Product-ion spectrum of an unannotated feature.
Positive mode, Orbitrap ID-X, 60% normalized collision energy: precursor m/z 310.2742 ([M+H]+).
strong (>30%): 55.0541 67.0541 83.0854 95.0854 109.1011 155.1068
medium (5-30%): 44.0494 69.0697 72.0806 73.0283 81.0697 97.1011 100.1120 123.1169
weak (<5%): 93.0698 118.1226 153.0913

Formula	C19H35NO2
Smiles	O=C(OCCN(CC)CC)C1(C2CCCCC2)CCCCC1
Name	dicyclomine
